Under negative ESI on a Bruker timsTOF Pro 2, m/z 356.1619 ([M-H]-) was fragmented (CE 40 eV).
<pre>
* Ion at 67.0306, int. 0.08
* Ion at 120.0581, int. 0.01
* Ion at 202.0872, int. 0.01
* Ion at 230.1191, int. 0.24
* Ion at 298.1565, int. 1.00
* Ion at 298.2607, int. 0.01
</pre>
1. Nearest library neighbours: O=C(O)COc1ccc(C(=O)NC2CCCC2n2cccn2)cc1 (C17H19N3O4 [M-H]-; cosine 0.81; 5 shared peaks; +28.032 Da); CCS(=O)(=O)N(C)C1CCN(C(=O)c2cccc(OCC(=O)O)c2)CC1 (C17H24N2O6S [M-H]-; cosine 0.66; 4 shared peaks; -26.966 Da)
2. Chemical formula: C19H23N3O4
3. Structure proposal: Cc1cc(C(=O)N2CCCC(n3cccn3)C2)cc(C)c1OCC(=O)O
